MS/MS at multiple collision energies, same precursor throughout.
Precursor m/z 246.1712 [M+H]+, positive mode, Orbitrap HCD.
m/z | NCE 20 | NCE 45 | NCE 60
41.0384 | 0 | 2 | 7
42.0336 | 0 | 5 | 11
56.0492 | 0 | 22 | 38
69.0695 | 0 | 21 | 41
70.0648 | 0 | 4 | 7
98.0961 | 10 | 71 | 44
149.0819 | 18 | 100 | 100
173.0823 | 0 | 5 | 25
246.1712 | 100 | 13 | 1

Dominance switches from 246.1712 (C13H20N5+) to 149.0819 (C7H9N4+) across the collision energy range.
1. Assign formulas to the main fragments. 173.0823 C9H9N4+, 149.0819 C7H9N4+, 98.0961 C6H12N+, 69.0695 C5H9+, 56.0492 C3H6N+, 42.0336 C2H4N+
2. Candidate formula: C13H19N5
3. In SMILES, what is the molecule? c1nc(N(C)C2CNCCC2C)c2cc[nH]c2n1
